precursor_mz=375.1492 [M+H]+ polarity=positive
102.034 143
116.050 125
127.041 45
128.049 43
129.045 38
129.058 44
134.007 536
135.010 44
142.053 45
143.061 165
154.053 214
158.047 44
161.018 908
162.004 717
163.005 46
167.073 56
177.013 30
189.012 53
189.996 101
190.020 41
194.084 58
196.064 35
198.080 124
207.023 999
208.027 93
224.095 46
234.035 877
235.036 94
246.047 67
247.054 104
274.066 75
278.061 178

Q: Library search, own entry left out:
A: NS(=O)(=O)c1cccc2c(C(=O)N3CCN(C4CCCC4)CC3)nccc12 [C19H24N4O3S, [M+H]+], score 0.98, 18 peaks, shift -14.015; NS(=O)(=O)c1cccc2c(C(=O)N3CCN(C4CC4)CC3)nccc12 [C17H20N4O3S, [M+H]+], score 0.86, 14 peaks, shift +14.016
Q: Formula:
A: C18H22N4O3S
Q: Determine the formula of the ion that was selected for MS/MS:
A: C18H23N4O3S+
Q: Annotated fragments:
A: 278.061 C12H12N3O3S+; 161.018 C8H5N2S+; 143.061 C9H7N2+
Q: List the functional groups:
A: amide; tertiary amine; sulfonamide; benzene ring; pyridine; piperazine
Q: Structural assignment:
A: NS(=O)(=O)c1cccc2c(C(=O)N3CCN(CC4CC4)CC3)nccc12
Q: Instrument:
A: Bruker timsTOF Pro 2
Q: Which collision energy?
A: 60 eV
Q: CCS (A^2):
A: 190.4
